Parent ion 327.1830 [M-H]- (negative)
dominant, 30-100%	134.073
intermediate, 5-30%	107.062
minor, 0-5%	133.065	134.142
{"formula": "C18H24N4O2", "fragments": "134.073 C7H8N3-, 133.065 C9H9O-, 107.062 C6H7N2-", "groups": "urea; pyrimidine", "smiles": "O=C(Nc1cnc(C2CC2)nc1)NC1C2CCOC2C12CCCC2", "name": "1-(2-cyclopropylpyrimidin-5-yl)-3-{4-oxaspiro[bicyclo[3.2.0]heptane-6,1'-cyclopentan]-7-yl}urea", "instrument": "Bruker timsTOF Pro 2", "collision_energy": "40 eV", "ccs": "189.3"}
